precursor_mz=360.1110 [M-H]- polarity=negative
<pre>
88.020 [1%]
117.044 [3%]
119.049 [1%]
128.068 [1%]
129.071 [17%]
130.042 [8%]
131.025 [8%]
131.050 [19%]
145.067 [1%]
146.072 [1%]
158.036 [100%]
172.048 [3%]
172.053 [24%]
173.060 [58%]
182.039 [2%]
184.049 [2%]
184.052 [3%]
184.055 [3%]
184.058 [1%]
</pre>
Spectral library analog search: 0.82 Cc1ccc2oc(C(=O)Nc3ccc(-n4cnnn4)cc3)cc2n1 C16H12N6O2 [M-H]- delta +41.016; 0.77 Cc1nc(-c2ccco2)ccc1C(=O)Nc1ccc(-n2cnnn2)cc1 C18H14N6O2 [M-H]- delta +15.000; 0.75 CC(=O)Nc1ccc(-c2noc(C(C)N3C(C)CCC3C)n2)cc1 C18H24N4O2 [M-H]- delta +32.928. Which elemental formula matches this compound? C19H15N5O3. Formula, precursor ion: C19H14N5O3-. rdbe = 15. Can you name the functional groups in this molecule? amide; benzene ring. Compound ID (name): 7,8-dimethyl-4-oxo-N-[4-(2H-1,2,3,4-tetrazol-2-yl)phenyl]-4H-chromene-2-carboxamide. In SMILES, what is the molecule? Cc1ccc2c(=O)cc(C(=O)Nc3ccc(-n4ncnn4)cc3)oc2c1C. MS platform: Bruker timsTOF Pro 2. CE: 60 eV. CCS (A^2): 191.5.
